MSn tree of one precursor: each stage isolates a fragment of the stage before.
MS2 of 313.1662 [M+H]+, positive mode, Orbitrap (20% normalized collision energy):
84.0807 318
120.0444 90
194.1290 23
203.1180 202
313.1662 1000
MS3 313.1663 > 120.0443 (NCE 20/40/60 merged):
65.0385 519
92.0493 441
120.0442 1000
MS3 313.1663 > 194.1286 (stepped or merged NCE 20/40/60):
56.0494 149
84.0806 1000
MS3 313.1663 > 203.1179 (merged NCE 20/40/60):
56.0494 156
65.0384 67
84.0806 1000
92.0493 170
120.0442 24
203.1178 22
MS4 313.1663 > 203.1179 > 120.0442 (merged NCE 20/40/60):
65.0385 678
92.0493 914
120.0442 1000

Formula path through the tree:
C17H21N4O2+ -(C10H15N3O)-> C7H6NO+
C17H21N4O2+ -(C7H5NO)-> C10H16N3O+
C17H21N4O2+ -(C5H6N2O)-> C12H15N2O+ -(C5H9N)-> C7H6NO+
Suggest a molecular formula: C17H20N4O2
Putative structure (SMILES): O=C(Cc1cccnc1)N1CCCCC1c1nc(C2CC2)no1
What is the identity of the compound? 1-[2-(3-CYCLOPROPYL-1,2,4-OXADIAZOL-5-YL)PIPERIDIN-1-YL]-2-(PYRIDIN-3-YL)ETHAN-1-ONE
